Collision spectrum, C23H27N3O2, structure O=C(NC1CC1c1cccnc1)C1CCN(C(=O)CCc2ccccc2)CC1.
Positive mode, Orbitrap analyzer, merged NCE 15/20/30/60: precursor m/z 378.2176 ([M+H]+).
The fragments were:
55.0540:6[C4H7+] 56.0492:13[C3H6N+] 68.0491:3[C4H6N+] 84.0804:70[C5H10N+] 91.0538:14[C7H7+] 92.0490:4[C6H6N+] 94.0647:9[C6H8N+] 105.0695:40[C8H9+] 112.0754:85[C6H10NO+] 117.0569:2[C8H7N+] 118.0647:36[C8H8N+] 135.0914:21[C8H11N2+] 246.1602:35[C14H20N3O+] 378.2175:100[C23H28N3O2+]
